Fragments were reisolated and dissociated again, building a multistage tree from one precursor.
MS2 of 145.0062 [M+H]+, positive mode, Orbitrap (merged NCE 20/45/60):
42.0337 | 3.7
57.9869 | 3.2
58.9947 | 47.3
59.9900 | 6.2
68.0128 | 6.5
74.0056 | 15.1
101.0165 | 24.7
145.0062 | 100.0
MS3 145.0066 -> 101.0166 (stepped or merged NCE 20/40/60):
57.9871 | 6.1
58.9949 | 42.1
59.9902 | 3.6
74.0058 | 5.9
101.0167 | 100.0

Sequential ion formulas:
C4H5N2O2S+ -(CO2)-> C3H5N2S+
Give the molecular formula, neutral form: C4H4N2O2S
Identify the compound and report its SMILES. O=C(O)Cc1csnn1
